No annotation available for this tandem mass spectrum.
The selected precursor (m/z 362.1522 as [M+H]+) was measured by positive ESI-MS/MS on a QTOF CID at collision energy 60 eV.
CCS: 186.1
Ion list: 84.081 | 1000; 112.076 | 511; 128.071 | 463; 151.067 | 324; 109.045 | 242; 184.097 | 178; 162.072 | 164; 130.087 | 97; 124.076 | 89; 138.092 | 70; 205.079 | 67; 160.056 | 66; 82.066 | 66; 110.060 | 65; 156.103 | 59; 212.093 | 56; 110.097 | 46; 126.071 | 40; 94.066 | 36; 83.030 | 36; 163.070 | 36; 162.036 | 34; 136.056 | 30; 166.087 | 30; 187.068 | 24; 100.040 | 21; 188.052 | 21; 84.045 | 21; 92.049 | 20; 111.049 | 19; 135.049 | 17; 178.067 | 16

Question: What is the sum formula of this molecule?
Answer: C18H20FN3O4
Question: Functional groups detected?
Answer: carboxylic acid, amide, benzene ring, piperidine, aryl fluoride
Question: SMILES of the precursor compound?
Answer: c1(-c2ccc(C)c(F)c2)noc(CCC(=O)N2CCCC(C(=O)O)C2)n1
Question: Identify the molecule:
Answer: 1-{3-[3-(3-fluoro-4-methylphenyl)-1,2,4-oxadiazol-5-yl]propanoyl}piperidine-3-carboxylic acid
